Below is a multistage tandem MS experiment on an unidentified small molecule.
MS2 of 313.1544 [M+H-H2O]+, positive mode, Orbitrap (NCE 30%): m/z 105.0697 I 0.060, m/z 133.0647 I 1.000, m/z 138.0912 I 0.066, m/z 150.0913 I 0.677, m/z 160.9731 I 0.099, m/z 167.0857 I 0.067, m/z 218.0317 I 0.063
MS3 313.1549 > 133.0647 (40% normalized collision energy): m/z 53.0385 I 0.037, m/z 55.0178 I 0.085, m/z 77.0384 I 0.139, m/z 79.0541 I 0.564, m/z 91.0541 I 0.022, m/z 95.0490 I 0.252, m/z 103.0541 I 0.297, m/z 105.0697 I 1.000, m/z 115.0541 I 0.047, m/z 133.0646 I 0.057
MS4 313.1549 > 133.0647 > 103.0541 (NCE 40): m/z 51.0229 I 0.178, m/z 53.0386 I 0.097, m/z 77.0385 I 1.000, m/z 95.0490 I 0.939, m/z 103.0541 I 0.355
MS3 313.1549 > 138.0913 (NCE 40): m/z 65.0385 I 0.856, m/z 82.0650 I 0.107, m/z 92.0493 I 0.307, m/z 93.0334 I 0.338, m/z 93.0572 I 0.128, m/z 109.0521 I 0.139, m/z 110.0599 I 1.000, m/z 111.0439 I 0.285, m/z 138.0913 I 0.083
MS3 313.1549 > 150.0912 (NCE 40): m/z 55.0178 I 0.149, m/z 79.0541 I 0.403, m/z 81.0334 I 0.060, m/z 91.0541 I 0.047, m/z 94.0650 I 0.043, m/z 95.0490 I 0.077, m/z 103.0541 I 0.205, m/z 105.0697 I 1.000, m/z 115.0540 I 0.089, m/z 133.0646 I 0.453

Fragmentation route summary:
C18H21N2O3+ -(C9H12N2O2)-> C9H9O+ -(CH2O)-> C8H7+
C18H21N2O3+ -(C10H9NO2)-> C8H12NO+
C18H21N2O3+ -(C9H9NO2)-> C9H12NO+
Best-fit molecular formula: C18H22N2O4. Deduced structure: CCOc1ccc(NC(=O)NCC2(O)CCCc3occc32)cc1.
